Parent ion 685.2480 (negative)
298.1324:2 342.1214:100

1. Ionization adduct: [2M-H]-
2. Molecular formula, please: C16H17N5O4
3. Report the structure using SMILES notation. CC(C)n1c(=O)[nH]c2ccc(C(=O)Nc3ccn(CC(=O)O)n3)cc21
4. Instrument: Bruker timsTOF Pro 2
5. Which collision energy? 20 eV
6. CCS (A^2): 256.4
